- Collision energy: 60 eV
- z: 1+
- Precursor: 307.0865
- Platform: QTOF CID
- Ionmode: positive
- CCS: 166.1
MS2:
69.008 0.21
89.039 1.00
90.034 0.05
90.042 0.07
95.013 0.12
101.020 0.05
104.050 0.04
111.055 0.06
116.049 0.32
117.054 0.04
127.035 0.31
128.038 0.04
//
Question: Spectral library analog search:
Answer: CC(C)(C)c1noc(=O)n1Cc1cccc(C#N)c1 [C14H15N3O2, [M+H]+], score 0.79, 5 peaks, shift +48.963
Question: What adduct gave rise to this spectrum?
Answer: [M+H]+
Question: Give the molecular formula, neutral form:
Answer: C13H14N4O3S
Question: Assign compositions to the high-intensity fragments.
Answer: 116.049 C8H6N+, 89.039 C7H5+, 69.008 C2HN2O+
Question: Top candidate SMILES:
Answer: CCCc1nnc(NS(=O)(=O)c2cccc(C)c2C#N)o1
Question: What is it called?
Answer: 2-cyano-3-methyl-N-(5-propyl-1,3,4-oxadiazol-2-yl)benzene-1-sulfonamide
